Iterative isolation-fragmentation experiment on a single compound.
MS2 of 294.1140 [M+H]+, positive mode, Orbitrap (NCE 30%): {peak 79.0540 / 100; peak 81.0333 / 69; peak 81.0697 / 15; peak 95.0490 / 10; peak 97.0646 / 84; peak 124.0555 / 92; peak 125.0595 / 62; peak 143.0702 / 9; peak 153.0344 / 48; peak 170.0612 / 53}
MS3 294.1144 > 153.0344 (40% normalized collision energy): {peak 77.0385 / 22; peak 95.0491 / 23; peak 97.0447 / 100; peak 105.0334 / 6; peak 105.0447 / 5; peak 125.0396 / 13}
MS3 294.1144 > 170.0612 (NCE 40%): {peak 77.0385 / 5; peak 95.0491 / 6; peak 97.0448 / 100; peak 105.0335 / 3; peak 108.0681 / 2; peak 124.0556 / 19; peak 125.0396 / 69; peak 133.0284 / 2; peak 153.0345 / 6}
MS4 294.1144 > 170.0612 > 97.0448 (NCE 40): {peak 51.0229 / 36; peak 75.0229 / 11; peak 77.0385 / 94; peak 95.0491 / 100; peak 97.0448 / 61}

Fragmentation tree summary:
C15H17FNO4+ -(C7H11NO2)-> C8H6FO2+
C15H17FNO4+ -(C7H8O2)-> C8H9FNO2+ -(C2H3NO2)-> C6H6F+
{"formula": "C15H16FNO4", "smiles": "O=C(O)C(NC(=O)C1CC2CCC1O2)c1ccccc1F"}
